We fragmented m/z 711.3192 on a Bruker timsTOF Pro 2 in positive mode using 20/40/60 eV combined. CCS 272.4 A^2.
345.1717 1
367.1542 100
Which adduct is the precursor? [2M+Na]+
Monoisotopic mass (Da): 344.1649
Elemental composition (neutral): C18H21FN4O2
Ring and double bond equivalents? 10
